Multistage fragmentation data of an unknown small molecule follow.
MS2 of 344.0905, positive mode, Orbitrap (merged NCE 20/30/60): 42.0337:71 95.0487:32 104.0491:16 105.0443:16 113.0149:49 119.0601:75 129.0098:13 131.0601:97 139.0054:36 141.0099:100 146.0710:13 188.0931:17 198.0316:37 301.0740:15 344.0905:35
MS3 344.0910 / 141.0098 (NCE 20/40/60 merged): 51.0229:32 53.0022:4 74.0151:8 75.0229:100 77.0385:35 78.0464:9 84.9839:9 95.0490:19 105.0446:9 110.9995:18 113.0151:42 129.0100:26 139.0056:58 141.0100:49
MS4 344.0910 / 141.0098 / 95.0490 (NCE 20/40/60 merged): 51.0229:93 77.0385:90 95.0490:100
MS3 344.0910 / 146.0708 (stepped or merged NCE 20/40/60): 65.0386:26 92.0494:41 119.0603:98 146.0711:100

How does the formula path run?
C16H15ClN5O2+, minus C9H9N5O gives C7H6ClO+
ADDUCT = [M+H]+
FORMULA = C16H14ClN5O2
SMILES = O=C(COc1ccc(Cl)cc1)NCc1nnnn1-c1ccccc1
